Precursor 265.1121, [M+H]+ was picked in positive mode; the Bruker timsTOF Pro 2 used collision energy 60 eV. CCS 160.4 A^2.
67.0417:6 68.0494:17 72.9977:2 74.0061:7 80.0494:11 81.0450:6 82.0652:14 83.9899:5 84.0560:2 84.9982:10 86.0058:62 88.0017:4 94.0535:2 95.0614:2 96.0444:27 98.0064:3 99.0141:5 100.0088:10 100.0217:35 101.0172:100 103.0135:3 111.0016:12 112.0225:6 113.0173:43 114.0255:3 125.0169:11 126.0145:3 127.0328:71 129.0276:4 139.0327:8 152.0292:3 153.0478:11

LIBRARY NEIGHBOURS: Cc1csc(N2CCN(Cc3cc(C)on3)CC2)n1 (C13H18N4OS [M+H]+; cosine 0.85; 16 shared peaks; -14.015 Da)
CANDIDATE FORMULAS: C12H16N4OS (+1.3 ppm), C14H17ClN2O (+7.1 ppm), C12H13FN4O2 (+9.7 ppm); 20 CHNOPSFCl formulas within 10 ppm
FORMULA: C12H16N4OS
FRAGMENTS: 127.0328 C5H7N2S+, 101.0172 C3H5N2S+, 86.0058 C3H4NS+
SMILES: Cc1cc(CN2CCN(c3nccs3)CC2)on1
